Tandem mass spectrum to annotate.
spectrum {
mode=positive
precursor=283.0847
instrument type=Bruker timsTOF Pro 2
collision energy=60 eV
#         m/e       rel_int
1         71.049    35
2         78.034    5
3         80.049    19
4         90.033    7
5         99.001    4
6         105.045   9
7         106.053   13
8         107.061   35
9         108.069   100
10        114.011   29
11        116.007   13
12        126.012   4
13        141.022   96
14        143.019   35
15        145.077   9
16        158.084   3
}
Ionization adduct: [M+H]+
Exact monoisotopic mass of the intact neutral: 282.0771
Identify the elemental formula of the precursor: C13H16ClN2O3+
Which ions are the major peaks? 141.022 C6H6ClN2+, 107.061 C6H7N2+, 71.049 C4H7O+
Give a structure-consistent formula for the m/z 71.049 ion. C4H7O+
From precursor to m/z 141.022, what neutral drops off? C7H10O3
Formula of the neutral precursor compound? C13H15ClN2O3
Index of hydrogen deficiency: 7
Key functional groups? amide; benzene ring; aryl chloride
Q: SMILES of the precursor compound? CC(=O)Nc1ccc(NC(=O)C2CCCO2)cc1Cl
